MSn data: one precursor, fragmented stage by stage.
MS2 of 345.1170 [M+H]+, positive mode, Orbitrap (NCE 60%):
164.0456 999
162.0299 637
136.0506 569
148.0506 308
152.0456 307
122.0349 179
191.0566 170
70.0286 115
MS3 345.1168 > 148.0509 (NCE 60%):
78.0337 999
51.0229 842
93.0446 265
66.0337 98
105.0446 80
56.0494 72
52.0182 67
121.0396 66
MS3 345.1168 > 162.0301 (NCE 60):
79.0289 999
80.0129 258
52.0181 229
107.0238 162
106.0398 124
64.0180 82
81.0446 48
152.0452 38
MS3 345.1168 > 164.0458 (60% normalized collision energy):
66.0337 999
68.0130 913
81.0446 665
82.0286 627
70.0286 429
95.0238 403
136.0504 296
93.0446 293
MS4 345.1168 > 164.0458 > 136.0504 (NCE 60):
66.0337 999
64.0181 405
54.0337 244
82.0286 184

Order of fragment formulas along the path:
C14H16F3N4O3+ -(C7H12F3NO)-> C7H4N3O2+
C14H16F3N4O3+ -(C7H10F3NO)-> C7H6N3O2+ -(CO)-> C6H6N3O+
Formula: C14H15F3N4O3
Smiles: CC1(C)CN(C(=O)c2cnc3[nH]c(=O)[nH]c3c2)CC(C(F)(F)F)O1
